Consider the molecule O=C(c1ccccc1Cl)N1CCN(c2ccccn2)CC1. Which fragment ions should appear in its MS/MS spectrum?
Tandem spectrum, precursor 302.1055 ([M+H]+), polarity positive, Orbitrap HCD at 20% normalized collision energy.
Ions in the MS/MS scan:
M/Z	Rel. Int. %
121.0756	2.3
138.9941	50.2
162.1023	2.7
182.0363	6.8
302.1059	100.0
